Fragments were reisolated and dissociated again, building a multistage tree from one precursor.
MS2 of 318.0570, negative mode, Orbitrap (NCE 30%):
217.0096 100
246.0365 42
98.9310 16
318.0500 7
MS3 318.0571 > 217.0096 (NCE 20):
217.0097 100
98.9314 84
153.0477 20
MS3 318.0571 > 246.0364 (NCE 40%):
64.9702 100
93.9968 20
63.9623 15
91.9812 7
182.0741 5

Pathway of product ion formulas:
C13H17ClNO4S- -(C4H7NO2)-> C9H10ClO2S-
C13H17ClNO4S- -(C3H4O2)-> C10H13ClNO2S-
adduct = [M-H]-
formula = C13H18ClNO4S
smiles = CC(C)c1ccc(Cl)c(S(=O)(=O)N(C)C(C)C(=O)O)c1
name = 2-[N-methyl-2-chloro-5-(propan-2-yl)benzenesulfonamido]propanoic acid
